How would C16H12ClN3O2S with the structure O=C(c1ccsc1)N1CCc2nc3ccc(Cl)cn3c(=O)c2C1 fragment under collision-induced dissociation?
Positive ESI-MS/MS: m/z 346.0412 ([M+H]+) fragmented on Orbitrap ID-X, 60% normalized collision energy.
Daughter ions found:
55.0175 / 66
110.9894 / 999
130.0049 / 128
153.0209 / 115
155.0598 / 95
156.0676 / 25
165.0210 / 670
179.0367 / 107
191.0367 / 470
207.0317 / 417
219.0318 / 150
